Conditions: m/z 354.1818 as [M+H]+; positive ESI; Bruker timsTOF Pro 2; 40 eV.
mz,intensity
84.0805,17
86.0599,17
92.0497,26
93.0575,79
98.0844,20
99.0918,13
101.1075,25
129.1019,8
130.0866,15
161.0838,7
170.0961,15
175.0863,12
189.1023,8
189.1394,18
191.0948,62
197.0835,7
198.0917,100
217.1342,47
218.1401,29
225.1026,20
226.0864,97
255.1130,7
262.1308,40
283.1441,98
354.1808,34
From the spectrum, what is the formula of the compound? C20H23N3O3
Inferred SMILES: O(Cc1cccnc1)c1cccc(CC(=O)N2CCCNC(=O)C2C)c1
